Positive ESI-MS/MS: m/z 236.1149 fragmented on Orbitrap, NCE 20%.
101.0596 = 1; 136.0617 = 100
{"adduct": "[M+H]+", "formula": "C10H13N5O2", "precursor_ion": "C10H14N5O2+", "fragments": "136.0617 C5H6N5+", "class": "Nucleosides, nucleotides, and analogues > Purine nucleosides > Purine 2,3-dideoxyribonucleosides", "groups": "alcohol, imidazole, pyrimidine", "name": "2',3'-Dideoxyadenosine", "smiles": "Nc1ncnc2c1ncn2C1CCC(CO)O1"}
